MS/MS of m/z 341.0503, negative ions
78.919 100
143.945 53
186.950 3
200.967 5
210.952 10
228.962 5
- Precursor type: [M-H]-
- What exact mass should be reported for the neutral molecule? 342.0579
- Formula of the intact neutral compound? C14H19BrN2O3
- Precursor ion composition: C14H18BrN2O3-
- Structure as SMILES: O=C(c1cc(Br)c[nH]1)N1CC(O)CC1C1CCCOC1
- Which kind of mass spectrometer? Bruker timsTOF Pro 2
- Collision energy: 60 eV
- CCS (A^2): 173.2
